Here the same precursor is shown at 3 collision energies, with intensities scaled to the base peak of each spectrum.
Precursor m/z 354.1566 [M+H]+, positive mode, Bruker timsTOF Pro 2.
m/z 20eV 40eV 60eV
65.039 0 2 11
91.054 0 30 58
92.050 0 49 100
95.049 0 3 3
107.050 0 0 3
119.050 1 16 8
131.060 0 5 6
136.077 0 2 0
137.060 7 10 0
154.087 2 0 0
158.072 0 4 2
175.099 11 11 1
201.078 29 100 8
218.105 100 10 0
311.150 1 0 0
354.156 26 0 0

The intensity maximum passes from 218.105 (C10H12N5O+) at low energy to 92.050 (C6H6N+) at high energy.
Interpreted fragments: 218.105 C10H12N5O+, 201.078 C10H9N4O+, 175.099 C9H11N4+, 137.060 C8H9O2+, 119.050 C8H7O+, 92.050 C6H6N+, 91.054 C7H7+, 65.039 C5H5+. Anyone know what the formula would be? C18H19N5O3. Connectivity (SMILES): O=C(Nc1ccn(Cc2ccccn2)n1)NC(CO)c1cccc(O)c1.
